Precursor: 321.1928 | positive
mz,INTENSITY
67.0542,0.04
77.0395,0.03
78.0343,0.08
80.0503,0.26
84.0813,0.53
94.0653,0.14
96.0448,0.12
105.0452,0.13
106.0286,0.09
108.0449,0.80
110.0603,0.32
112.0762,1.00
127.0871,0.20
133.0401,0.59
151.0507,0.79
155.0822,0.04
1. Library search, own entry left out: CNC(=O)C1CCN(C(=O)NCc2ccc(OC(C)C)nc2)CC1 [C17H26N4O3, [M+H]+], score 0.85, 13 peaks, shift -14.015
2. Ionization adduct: [M+H]+
3. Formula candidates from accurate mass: C16H24N4O3 (+2.1 ppm), C14H29N2O4P (-3.0 ppm), C16H32O2S2 (+3.6 ppm); 19 CHNOPSFCl formulas within 10 ppm
4. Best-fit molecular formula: C16H24N4O3
5. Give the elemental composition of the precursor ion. C16H25N4O3+
6. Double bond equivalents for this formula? 7
7. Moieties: amide, urea, pyridine, piperidine
8. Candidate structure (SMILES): N1(C(=O)NCc2ccc(OC(C)C)nc2)CCC(C(N)=O)CC1
9. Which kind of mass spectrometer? Bruker timsTOF Pro 2
10. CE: 60 eV
11. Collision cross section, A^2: 173.0
